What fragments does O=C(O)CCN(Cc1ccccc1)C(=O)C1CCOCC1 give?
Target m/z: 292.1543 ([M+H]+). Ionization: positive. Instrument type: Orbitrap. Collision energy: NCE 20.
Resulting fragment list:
dominant, above 30% of base peak: 91.0541 [C7H7+]; 180.1020 [C10H14NO2+]
intermediate, 5-30%: 85.0647 [C5H9O+]; 120.0807 [C8H10N+]; 162.0915 [C10H12NO+]; 182.0813 [C9H12NO3+]; 184.0969 [C9H14NO3+]; 200.0919 [C9H14NO4+]; 274.1440 [C16H20NO3+]; 292.1546 [C16H22NO4+]
minor, below 5%: 67.0541 [C5H7+]; 113.0596 [C6H9O2+]; 140.0706 [C7H10NO2+]
